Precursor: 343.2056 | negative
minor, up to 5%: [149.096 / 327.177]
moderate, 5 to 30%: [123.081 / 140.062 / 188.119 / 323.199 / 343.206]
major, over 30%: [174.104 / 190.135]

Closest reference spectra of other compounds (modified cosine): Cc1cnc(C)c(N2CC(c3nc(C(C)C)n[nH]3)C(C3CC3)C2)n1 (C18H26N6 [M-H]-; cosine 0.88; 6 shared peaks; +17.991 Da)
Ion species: [M-H]-
What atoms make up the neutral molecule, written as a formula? C18H25FN6
Determine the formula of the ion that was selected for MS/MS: C18H24FN6-
Give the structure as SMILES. CCc1ncnc(N2CC(c3nc(C(C)C)n[nH]3)C(C3CC3)C2)c1F
Instrument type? Bruker timsTOF Pro 2
Collision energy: 40 eV
CCS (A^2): 192.2
